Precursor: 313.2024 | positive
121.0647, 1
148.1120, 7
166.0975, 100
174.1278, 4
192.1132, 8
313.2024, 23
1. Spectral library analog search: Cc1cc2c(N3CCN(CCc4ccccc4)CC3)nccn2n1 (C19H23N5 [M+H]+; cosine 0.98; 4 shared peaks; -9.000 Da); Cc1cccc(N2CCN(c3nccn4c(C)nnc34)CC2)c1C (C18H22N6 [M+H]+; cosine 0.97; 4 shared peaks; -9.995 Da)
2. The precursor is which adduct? [M+H]+
3. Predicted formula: C18H24N4O
4. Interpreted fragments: 192.1132 C10H14N3O+; 174.1278 C12H16N+; 166.0975 C8H12N3O+; 148.1120 C10H14N+
5. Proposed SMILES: Cc1ccc(C)c(N2CCN(c3nc(=O)c(C)c(C)[nH]3)CC2)c1
6. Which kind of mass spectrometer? Orbitrap ID-X
7. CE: NCE 30%
